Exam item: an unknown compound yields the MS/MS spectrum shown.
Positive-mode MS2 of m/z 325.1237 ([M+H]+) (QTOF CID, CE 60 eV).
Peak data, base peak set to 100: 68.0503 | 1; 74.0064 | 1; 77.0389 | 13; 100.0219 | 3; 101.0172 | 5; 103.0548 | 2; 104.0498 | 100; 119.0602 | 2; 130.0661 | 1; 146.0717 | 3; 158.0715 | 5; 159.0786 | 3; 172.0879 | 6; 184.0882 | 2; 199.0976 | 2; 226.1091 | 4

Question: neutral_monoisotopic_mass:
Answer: 324.1157
Question: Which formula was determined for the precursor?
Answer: C16H17N6S+
Question: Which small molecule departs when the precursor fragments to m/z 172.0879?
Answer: C6H7N3S
Question: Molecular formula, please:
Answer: C16H16N6S
Question: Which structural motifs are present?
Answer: aniline nitrogen, benzene ring
Question: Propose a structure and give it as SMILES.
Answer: c1ccc(-c2nnc3n2CCN(c2nc(C4CC4)ns2)C3)cc1
